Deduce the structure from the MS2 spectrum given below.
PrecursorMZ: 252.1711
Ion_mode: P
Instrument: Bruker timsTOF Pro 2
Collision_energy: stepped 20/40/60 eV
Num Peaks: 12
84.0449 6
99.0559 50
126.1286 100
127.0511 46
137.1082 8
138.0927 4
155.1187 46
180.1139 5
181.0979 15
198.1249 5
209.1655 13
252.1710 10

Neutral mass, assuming [M+H]+: 252.1711 - 1.0073 = 251.1638 Da.
My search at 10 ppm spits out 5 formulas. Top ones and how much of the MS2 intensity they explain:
C13H21N3O2 +1.8 ppm, 100%
C10H22FN3O3 -2.8 ppm, 34%
C8H22ClN7 +5.2 ppm, 42%
For C13H21N3O2, m/z 155.1187 corresponds to C8H15N2O+; C8H22ClN7 offers no such fragment.
With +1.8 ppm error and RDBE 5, C13H21N3O2 fits the fragments better than the alternatives.
Fragment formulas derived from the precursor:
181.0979 C9H13N2O2+, loss of C4H9N
155.1187 C8H15N2O+, loss of C5H7NO
127.0511 C5H7N2O2+, loss of C8H15N
126.1286 C8H16N+, loss of C5H6N2O2
99.0559 C4H7N2O+, loss of C9H15NO
Bond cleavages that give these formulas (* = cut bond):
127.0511 *C(=O)C1(NC(N)=O)CC1
126.1286 *N(C1CCC1)C1CCC1
99.0559 *C1(NC(N)=O)CC1
Identification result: 1-(carbamoylamino)-N,N-dicyclobutylcyclopropane-1-carboxamide (C13H21N3O2) with SMILES NC(=O)NC1(C(=O)N(C2CCC2)C2CCC2)CC1.
